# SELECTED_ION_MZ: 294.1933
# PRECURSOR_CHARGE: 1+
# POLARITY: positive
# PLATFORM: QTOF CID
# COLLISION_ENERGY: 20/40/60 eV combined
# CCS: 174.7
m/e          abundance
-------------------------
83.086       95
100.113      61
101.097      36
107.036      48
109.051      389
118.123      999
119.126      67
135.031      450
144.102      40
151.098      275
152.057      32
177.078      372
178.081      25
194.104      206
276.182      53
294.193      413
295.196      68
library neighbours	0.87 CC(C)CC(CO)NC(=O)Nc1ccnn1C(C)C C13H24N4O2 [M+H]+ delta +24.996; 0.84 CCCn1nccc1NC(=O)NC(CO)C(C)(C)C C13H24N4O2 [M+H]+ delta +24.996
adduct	[M+H]+
candidate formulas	C14H23N5O2 (+2.9 ppm), C14H31NOS2 (+4.5 ppm), C9H21F2N9 (-9.5 ppm); 9 CHNOPSFCl formulas within 10 ppm
formula	C14H23N5O2
fragments	177.078 C8H9N4O+; 151.098 C7H11N4+; 135.031 C5H3N4O+; 118.123 C6H16NO+; 109.051 C4H5N4+
smiles	CC(C)n1cc(C#N)c(NC(=O)NC(CO)C(C)(C)C)n1
